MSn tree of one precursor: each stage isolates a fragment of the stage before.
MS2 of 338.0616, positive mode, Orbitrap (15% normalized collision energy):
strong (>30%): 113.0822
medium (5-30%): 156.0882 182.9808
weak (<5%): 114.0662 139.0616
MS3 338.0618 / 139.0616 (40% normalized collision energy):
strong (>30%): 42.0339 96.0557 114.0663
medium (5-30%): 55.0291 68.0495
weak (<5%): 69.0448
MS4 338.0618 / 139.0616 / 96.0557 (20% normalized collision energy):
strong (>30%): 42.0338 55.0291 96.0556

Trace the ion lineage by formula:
C13H17BrN5O+, minus C8H10BrN gives C5H7N4O+, minus CHNO gives C4H6N3+
- Fragmented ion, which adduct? [M+H]+
- Based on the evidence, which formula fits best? C13H16BrN5O
- What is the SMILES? Cc1nc(CNC(=O)NC(C)c2ccc(Br)cc2)n[nH]1
